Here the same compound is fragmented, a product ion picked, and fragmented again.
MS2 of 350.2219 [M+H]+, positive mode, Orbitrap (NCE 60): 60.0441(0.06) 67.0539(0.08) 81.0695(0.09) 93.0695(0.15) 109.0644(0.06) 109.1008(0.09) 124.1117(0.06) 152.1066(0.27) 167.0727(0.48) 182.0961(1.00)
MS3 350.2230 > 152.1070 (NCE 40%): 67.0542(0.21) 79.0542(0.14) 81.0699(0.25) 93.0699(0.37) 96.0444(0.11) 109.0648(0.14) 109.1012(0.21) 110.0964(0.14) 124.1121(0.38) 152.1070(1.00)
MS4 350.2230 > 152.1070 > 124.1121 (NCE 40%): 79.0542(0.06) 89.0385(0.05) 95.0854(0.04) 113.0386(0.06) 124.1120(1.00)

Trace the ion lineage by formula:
C22H28N3O+ -(C13H14N2)-> C9H14NO+ -(CO)-> C8H14N+
1. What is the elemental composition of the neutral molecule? C22H27N3O
2. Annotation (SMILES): CC(NC(=O)CC1CC2CCC(C1)N2)c1ccc(-c2ccncc2)cc1
